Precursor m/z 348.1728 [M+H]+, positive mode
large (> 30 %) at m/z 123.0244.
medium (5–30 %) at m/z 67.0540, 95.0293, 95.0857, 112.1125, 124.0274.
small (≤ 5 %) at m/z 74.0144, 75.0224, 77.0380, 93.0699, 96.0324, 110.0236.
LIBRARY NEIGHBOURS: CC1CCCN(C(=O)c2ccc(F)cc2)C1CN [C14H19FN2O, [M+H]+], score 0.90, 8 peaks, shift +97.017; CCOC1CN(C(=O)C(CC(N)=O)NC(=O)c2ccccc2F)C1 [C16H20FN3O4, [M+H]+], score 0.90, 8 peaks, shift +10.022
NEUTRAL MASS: 347.1645
CANDIDATE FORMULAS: C18H22FN3O3 (+2.9 ppm), C13H20F3N7O (-7.5 ppm), C12H27ClFN3O5 (+9.2 ppm); 52 CHNOPSFCl formulas within 10 ppm
FORMULA: C18H22FN3O3
SMILES: NC(=O)CC(NC(=O)c1ccccc1F)C(=O)N1CCCC2(CC2)C1
INSTRUMENT: Bruker timsTOF Pro 2
COLLISION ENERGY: 60 eV
CCS: 180.8
